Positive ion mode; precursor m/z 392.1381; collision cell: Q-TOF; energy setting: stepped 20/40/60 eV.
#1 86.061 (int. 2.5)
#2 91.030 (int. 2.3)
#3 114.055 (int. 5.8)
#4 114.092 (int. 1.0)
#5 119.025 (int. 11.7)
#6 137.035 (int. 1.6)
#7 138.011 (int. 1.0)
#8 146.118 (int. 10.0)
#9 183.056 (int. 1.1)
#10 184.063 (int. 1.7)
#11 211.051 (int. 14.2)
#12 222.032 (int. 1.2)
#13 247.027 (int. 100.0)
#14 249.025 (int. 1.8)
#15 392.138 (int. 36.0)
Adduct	[M+H]+
Formula	C19H22ClN3O4
Smiles	COCCC1COCCN1C(=O)Nc1ccnc(Oc2ccccc2Cl)c1
